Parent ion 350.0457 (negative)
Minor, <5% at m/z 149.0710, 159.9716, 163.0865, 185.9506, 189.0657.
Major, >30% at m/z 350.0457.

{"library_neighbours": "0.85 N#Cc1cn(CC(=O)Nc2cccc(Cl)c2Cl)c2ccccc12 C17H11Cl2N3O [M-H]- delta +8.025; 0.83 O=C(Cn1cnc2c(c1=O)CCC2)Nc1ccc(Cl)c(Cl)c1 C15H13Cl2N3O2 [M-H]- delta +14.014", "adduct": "[M-H]-", "neutral_mass": "351.0541", "candidate_formulas": "C14H19ClFNO2S2 (0.0 ppm), C14H11ClFN5O3 (-1.3 ppm), C9H8F3N7O5 (-2.6 ppm), C16H15Cl2N3O2 (-3.3 ppm), C7H16ClF2N7OS2 (+4.4 ppm); 61 CHNOPSFCl formulas within 5 ppm", "formula": "C16H15Cl2N3O2", "smiles": "O=C(Cn1cnc2c(c1=O)CCCC2)Nc1ccc(Cl)c(Cl)c1", "instrument": "Orbitrap ID-X", "collision_energy": "NCE 20%"}
